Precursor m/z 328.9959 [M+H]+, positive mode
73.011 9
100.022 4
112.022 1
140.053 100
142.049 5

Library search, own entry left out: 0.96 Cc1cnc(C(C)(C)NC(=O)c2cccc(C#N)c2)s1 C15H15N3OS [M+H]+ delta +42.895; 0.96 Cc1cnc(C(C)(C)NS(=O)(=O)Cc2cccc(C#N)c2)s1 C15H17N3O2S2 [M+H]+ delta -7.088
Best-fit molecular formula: C12H13BrN2O2S
Write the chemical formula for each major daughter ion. 140.053 C7H10NS+; 100.022 C4H6NS+
Resolved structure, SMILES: Cc1cnc(C(C)(C)NC(=O)c2ccc(Br)o2)s1
Which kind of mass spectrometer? Bruker timsTOF Pro 2
Energy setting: 40 eV
Collision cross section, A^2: 164.7
